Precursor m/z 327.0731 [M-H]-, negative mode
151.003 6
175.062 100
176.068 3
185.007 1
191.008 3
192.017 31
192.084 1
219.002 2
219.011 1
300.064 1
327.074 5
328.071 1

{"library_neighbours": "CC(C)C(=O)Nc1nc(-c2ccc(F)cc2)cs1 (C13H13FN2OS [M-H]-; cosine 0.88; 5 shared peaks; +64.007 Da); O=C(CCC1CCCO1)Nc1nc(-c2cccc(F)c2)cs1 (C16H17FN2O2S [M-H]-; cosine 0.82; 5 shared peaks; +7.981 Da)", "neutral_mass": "328.0794", "formula": "C16H13FN4OS", "fragments": "192.017 C9H5FN2S-; 191.008 C9H4FN2S-", "rdbe": "12", "groups": "amide; benzene ring; thiazole; pyrimidine; aryl fluoride", "smiles": "Cc1cc(C(=O)Nc2nc(-c3cccc(F)c3)cs2)nc(C)n1", "instrument": "Bruker timsTOF Pro 2", "collision_energy": "40 eV", "ccs": "183.5"}
